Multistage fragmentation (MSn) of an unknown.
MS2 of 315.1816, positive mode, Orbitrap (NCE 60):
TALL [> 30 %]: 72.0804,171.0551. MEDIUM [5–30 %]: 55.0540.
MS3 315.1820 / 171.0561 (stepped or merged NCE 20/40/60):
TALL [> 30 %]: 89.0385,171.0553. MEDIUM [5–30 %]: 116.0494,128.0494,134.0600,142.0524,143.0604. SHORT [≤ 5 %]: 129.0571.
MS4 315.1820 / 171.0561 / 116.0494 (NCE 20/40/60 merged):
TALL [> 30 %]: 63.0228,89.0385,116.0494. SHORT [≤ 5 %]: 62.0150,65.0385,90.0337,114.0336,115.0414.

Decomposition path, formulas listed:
C17H23N4O2+, minus C7H16N2O gives C10H7N2O+, minus C2HNO gives C8H6N+
ADDUCT: [M+H]+
FORMULA: C17H22N4O2
SMILES: CN(C)C(=O)Cn1ccc2cc(NC(=O)N3CCCC3)ccc21
